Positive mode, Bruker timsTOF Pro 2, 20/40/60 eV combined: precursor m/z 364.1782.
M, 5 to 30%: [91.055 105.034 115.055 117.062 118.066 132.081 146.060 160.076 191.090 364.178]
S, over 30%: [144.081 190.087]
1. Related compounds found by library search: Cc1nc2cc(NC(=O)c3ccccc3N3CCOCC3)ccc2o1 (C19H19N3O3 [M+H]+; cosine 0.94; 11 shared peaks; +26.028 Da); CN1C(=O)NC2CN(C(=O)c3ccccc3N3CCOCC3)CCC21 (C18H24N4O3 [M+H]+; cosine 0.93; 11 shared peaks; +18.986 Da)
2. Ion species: [M+H]+
3. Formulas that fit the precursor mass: C14H27Cl2N7 (+1.2 ppm), C20H21N5O2 (+3.9 ppm), C9H27ClFN9OS (-6.2 ppm); 54 CHNOPSFCl formulas within 10 ppm
4. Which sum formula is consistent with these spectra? C20H21N5O2
5. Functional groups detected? amide, aniline nitrogen, benzene ring, morpholine
6. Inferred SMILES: Cc1nc(-c2cccc(NC(=O)c3ccccc3N3CCOCC3)c2)n[nH]1
